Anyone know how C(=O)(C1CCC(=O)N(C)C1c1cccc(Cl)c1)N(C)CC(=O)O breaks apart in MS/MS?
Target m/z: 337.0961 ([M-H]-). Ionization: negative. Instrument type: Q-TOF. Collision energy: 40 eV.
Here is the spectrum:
productMz:84.045 | abundance:18 | ion:C4H6NO- / productMz:88.040 | abundance:100 | ion:C3H6NO2- / productMz:108.046 | abundance:16 | ion:C6H6NO- / productMz:163.032 | abundance:15 | ion:C10H8Cl- / productMz:165.011 | abundance:9 | ion:C9H6ClO- / productMz:184.076 | abundance:16 / productMz:191.027 | abundance:96 / productMz:193.044 | abundance:8 | ion:C11H10ClO- / productMz:194.038 | abundance:10 | ion:C10H9ClNO- / productMz:220.051 | abundance:18 / productMz:236.084 | abundance:92 / productMz:248.049 | abundance:9 | ion:C13H11ClNO2-
CCS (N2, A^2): 179.3
